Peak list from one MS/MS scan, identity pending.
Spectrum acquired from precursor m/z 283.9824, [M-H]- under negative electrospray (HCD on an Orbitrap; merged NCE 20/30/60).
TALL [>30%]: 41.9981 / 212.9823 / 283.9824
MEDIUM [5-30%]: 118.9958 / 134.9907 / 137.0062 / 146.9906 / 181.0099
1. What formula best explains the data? C11H5F2NO4S
2. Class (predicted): Organoheterocyclic compounds / Benzodioxoles
3. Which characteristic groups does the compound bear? imide, thioether, benzene ring
4. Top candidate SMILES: O=C1NC(=O)C(=Cc2ccc3c(c2)OC(F)(F)O3)S1
